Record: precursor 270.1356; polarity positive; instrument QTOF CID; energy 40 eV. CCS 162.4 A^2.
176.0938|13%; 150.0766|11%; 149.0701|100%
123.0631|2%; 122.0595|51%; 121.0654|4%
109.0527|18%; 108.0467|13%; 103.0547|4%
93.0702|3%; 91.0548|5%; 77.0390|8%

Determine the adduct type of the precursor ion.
[M+H]+
What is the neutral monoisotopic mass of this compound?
269.1277
Candidate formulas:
C14H15N5O (+2.5 ppm), C8H17F2N5O3 (-6.0 ppm), C11H21F2NO2S (+8.2 ppm); 15 CHNOPSFCl formulas within 10 ppm
From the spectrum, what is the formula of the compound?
C14H15N5O
What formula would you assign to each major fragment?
176.0938 C8H10N5+, 121.0654 C8H9O+, 103.0547 C8H7+, 93.0702 C7H9+, 91.0548 C7H7+, 77.0390 C6H5+
Which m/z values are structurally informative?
77.0390 = phenyl
SMILES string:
Cc1cc(NCCOc2ccccc2)n2ncnc2n1
